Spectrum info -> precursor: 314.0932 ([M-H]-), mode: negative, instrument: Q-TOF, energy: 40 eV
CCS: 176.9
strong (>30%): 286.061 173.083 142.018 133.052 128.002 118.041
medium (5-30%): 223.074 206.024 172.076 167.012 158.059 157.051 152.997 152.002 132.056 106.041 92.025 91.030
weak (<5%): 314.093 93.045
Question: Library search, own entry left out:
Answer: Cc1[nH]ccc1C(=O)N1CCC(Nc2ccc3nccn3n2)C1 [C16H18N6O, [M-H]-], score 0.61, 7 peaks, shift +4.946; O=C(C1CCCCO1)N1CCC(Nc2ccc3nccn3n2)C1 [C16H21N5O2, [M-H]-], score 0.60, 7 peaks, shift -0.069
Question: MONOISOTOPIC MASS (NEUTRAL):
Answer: 315.0999
Question: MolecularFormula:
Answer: C14H14ClN7
Question: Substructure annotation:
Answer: pyrrolidine; imidazole; pyrimidine; aryl chloride
Question: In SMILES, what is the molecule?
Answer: Clc1cnc(N2CCC(Nc3ccc4nccn4n3)C2)nc1
